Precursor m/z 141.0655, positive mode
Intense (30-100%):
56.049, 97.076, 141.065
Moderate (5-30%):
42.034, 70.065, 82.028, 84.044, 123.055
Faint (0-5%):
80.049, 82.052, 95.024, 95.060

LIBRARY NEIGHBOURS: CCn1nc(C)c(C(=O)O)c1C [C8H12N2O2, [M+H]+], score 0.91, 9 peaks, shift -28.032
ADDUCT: [M+H]+
NEUTRAL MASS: 140.0586
CANDIDATE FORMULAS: C6H8N2O2 (-2.5 ppm)
FORMULA: C6H8N2O2
FRAGMENTS: 123.055 C6H7N2O+, 97.076 C5H9N2+, 80.049 C5H6N+
SMILES: Cc1nn(C)cc1C(=O)O
INSTRUMENT: Orbitrap ID-X
COLLISION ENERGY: NCE 30
